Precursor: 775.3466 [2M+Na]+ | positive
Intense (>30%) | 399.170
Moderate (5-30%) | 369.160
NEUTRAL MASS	376.1798
FORMULA	C20H25FN2O4
INSTRUMENT	Bruker timsTOF Pro 2
COLLISION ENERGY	40 eV
CCS	265.5
